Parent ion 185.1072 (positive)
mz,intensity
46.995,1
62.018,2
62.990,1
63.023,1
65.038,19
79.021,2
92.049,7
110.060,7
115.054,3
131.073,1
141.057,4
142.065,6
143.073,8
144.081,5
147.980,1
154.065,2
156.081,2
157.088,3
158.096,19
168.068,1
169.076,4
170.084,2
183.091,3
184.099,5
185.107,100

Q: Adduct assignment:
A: [M+H]+
Q: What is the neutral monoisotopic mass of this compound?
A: 184.1000
Q: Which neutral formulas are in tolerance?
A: C12H12N2 (-0.7 ppm)
Q: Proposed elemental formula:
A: C12H12N2
Q: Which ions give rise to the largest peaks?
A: 184.099 C12H12N2+, 169.076 C11H9N2+, 92.049 C6H6N+
Q: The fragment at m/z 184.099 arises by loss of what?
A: H
Q: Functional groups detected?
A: pyridine
Q: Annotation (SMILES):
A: Cc1ccc(-c2ccc(C)cn2)nc1
Q: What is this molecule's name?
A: 5,5'-Dimethyl-2,2'-bipyridine
Q: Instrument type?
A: Orbitrap ID-X, MSn scans merged into one pseudo-MS2
Q: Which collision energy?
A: stepped or merged NCE 20/40/60
